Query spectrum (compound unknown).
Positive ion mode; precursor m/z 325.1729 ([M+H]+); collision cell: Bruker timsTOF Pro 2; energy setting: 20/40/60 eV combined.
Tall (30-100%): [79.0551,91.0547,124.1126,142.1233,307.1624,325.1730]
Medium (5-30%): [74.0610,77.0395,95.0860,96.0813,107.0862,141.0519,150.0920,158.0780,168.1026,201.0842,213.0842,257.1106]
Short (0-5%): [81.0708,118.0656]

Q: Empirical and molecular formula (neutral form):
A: C17H22F2N2O2
Q: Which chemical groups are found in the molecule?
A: alcohol, urea, benzene ring, piperidine
Q: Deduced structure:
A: O=C(NC(c1ccccc1)C(F)F)N1CCC(O)CC12CCC2
Q: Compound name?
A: N-(2,2-difluoro-1-phenylethyl)-8-hydroxy-5-azaspiro[3.5]nonane-5-carboxamide
